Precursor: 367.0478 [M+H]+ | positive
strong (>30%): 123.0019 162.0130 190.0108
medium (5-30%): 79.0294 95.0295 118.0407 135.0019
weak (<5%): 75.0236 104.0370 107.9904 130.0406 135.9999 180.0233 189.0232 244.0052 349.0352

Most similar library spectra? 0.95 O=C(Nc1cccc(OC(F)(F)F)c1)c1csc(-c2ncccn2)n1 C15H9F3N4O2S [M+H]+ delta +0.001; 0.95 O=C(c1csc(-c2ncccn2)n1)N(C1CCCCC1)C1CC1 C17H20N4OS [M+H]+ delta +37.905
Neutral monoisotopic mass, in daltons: 366.0398
Determine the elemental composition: C15H9F3N4O2S
SMILES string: O=C(Nc1ccc(OC(F)(F)F)cc1)c1csc(-c2ncccn2)n1
Instrument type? Bruker timsTOF Pro 2
Which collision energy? 60 eV
Collision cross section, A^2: 179.9
